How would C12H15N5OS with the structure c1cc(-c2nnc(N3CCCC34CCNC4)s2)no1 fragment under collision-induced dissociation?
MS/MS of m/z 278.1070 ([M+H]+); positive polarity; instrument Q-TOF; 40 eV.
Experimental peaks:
80.050 6 C5H6N+
81.070 8 C6H9+
82.066 11 C5H8N+
91.055 8 C7H7+
108.081 9 C7H10N+
109.089 9 C7H11N+
110.097 59 C7H12N+
135.092 18
151.992 11 C5H2N3OS+
167.064 6
169.019 8 C5H5N4OS+
181.019 33 C6H5N4OS+
233.050 26 C10H9N4OS+
249.081 8 C11H13N4OS+
261.081 100 C12H13N4OS+
278.108 10 C12H16N5OS+
CCS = 160.5
